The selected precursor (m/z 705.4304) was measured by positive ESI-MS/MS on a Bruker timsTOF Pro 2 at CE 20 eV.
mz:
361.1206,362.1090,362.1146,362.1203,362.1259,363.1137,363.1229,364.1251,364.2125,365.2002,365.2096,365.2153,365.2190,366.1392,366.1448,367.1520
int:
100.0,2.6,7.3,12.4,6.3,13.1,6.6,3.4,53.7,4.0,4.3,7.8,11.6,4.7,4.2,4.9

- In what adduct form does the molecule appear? [2M+Na]+
- Determine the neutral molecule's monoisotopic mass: 341.2216
- What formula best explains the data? C19H27N5O
